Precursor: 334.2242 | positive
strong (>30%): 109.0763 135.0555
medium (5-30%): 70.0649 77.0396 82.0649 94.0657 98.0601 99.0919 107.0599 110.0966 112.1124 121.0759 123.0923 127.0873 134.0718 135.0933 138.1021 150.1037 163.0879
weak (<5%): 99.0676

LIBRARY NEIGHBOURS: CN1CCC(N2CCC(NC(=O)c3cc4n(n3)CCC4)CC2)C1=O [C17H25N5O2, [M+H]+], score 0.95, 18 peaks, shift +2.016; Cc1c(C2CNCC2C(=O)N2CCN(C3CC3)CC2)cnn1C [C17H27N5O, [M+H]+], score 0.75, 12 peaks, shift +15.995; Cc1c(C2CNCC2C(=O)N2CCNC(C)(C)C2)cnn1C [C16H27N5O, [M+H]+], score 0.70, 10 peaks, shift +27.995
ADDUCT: [M+H]+
CANDIDATE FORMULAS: C17H27N5O2 (+1.3 ppm), C14H28FN5O3 (-2.1 ppm), C16H32ClN3O2 (-4.1 ppm), C15H26F3N5 (+8.7 ppm), C12H25F2N9 (-9.5 ppm); 12 CHNOPSFCl formulas within 10 ppm
FORMULA: C17H27N5O2
FRAGMENTS: 135.0555 C7H7N2O+; 123.0923 C7H11N2+; 109.0763 C6H9N2+
SMILES: CCN1CCCN(C(=O)C2CNCC2c2cnn(C)c2C)CC1=O
INSTRUMENT: Bruker timsTOF Pro 2
COLLISION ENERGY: 60 eV
CCS: 183.2
